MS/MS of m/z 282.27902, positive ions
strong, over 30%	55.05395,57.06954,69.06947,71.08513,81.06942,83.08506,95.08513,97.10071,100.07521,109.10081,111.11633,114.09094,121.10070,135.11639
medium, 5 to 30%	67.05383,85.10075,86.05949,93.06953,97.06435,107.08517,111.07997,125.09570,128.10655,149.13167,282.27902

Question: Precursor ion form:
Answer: [M+H]+
Question: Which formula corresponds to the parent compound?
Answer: C18H35NO
Question: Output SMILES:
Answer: CCCCCCCCC=CCCCCCCCC(N)=O
Question: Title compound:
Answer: Oleamide
Question: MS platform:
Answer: Orbitrap ID-X
Question: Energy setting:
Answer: 30% (normalized)
